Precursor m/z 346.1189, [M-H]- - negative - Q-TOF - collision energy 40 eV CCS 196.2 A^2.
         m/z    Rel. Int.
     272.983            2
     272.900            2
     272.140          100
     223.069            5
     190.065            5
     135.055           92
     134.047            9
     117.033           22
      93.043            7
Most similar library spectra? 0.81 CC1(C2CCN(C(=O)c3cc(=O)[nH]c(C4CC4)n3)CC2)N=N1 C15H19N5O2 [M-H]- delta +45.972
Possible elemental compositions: C11H23ClFN3O6 (+0.7 ppm), C20H17N3O3 (-2.3 ppm), C10H18ClF4N7 (+3.9 ppm), C13H22N3O6P (+4.5 ppm), C11H13F4N9 (+9.1 ppm); 76 CHNOPSFCl formulas within 10 ppm
Q: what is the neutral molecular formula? C20H17N3O3
Best-matching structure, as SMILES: O=C(Nc1cccc(OCCn2ccnc2)c1)c1coc2ccccc12
Name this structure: N-{3-[2-(1H-imidazol-1-yl)ethoxy]phenyl}-1-benzofuran-3-carboxamide
